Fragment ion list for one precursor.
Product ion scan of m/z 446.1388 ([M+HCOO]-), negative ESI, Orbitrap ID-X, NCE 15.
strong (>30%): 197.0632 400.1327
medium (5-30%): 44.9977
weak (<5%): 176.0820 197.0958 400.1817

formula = C20H23N3O4S
smiles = CC(C)S(=O)(=O)c1ccc(CC(=O)NCc2ccc(-c3ccnn3C)o2)cc1
